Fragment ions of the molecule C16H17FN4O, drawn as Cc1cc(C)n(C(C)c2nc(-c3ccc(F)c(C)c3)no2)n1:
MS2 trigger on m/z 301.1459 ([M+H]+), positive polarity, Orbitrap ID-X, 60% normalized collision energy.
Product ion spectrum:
abundant [> 30 %]	123.091 [C7H11N2+]
less abundant [5–30 %]	42.034,55.054,67.041,82.065,95.060 [C5H7N2+]
low abundance [≤ 5 %]	80.049 [C5H6N+],97.076 [C5H9N2+]
